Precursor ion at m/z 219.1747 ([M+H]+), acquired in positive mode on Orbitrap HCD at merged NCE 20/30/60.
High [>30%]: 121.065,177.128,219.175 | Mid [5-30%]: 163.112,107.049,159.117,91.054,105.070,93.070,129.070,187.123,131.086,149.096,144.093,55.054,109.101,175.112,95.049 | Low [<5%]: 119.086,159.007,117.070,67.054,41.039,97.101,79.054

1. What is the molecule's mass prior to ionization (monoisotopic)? 218.1671
2. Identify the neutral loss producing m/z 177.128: C3H6
3. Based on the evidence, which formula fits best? C15H22O
4. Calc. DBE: 5
5. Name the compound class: Sesquiterpenoids
6. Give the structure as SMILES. CC1CCCC2=CC(=O)C3C(C3(C)C)C21C
7. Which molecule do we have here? Aristolone
